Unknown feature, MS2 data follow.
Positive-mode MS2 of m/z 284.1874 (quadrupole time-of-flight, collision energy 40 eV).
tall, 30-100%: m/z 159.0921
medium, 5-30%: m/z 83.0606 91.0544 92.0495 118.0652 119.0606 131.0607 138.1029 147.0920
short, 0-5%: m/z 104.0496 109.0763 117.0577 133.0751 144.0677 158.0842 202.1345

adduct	[M+H]+
neutral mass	283.1797
precursor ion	C16H22N5+
fragments	159.0921 C10H11N2+; 147.0920 C9H11N2+; 131.0607 C8H7N2+; 119.0606 C7H7N2+; 83.0606 C4H7N2+
formula	C16H21N5
rdbe	9
groups	secondary amine, benzene ring, imidazole, pyrazole
smiles	CCn1c(CNCCn2cc(C)cn2)nc2ccccc21
